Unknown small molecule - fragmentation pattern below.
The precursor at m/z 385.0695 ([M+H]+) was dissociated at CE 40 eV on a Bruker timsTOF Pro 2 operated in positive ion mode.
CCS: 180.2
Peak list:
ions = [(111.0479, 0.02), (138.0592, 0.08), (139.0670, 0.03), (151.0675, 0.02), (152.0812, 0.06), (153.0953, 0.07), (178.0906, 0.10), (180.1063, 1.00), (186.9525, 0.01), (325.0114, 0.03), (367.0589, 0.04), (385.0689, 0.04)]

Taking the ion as [M+H]+, the neutral mass is 385.0695 - 1.0073 = 384.0622 Da.
Mass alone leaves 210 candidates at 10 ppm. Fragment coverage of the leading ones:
C12H20ClF3O6S +0.3 ppm, 100%
C15H17Cl2F3N2O2 +0.8 ppm, 100%
C17H21O4PS2 +0.9 ppm, 100%
C12H14F2N2O10 +1.5 ppm, 100%
C16H17FN2O4S2 +2.2 ppm, 100%
No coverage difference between C16H17FN2O4S2 and C17H21O4PS2 was observed; formula = C16H17FN2O4S2 (+2.2 ppm, RDBE 9).
Going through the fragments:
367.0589 C16H16FN2O3S2+, loss of water (H2O)
325.0114 C13H10FN2O3S2+, loss of C3H8O
139.0670 C7H8FN2+, loss of C9H10O4S2
Putative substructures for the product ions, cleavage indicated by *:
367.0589 *C(=O)c1cc(S(=O)(=O)Nc2cc(F)cc(N3CCCC3)c2)c(C)s1
Spectrum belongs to 4-{[3-fluoro-5-(pyrrolidin-1-yl)phenyl]sulfamoyl}-5-methylthiophene-2-carboxylic acid (C16H17FN2O4S2); structure given as Cc1sc(C(=O)O)cc1S(=O)(=O)Nc1cc(F)cc(N2CCCC2)c1.
